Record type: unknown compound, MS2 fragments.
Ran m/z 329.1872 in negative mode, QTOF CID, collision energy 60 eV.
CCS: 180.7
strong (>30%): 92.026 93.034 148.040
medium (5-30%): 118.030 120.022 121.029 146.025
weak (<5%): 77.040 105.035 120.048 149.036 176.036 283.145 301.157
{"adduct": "[M-H]-", "formula": "C19H26N2O3", "smiles": "O=C(NCC(=O)N1CCCC(C2CCC2)CC1)c1ccc(O)cc1"}
